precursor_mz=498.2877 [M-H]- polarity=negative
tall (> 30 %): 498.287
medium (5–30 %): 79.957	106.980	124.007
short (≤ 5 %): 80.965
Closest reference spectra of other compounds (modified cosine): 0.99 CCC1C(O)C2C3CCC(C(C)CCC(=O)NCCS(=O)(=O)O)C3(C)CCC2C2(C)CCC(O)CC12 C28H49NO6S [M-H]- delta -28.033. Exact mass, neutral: 499.2968. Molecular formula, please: C26H45NO6S. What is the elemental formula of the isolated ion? C26H44NO6S-. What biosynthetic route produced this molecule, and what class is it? Terpenoids; Steroids; Cholane steroids. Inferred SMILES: C(C)(CCC(=O)NCCS(=O)(=O)O)C1CCC2C3C(O)CC4CC(O)CCC4(C)C3CCC12C. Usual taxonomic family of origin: Hominidae. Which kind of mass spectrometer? Orbitrap ID-X. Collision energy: 60% (normalized).
